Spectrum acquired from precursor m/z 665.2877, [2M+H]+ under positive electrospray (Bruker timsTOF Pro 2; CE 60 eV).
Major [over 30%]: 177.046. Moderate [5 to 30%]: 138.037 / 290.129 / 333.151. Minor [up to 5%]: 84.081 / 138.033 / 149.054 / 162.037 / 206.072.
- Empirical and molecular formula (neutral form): C15H17FN6O2
- Proposed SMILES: Cc1nnnn1-c1ccc(C(=O)N2CC(=O)NCC2(C)C)c(F)c1
